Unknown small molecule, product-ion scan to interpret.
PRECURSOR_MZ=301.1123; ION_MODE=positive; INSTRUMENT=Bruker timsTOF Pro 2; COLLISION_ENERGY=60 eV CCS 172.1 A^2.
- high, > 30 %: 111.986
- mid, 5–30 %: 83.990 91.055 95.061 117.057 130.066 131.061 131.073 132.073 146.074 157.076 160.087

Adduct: [M+H]+
Formula: C15H16N4OS
Groups: amide, pyrrolidine, pyrazole, thiazole
Smiles: Cn1nccc1C1=CC2CCC(C1)N2C(=O)c1cscn1
